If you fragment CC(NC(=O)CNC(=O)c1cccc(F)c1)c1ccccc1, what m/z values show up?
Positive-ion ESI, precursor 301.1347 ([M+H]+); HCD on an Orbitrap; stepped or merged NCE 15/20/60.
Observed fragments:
above 30% of base peak:
105.0697 [C8H9+]	123.0238 [C7H4FO+]	180.0455 [C9H7FNO2+]
5-30%:
79.0539 [C6H7+]	95.0487	103.0538 [C8H7+]	152.0506 [C8H7FNO+]	197.0721 [C9H10FN2O2+]
